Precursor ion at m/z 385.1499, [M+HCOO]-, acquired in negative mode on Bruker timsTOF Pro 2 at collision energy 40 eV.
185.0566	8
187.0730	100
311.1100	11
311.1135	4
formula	C16H19F3N4O
smiles	CCn1cnnc1CNC(=O)C(C)(C)c1cccc(C(F)(F)F)c1
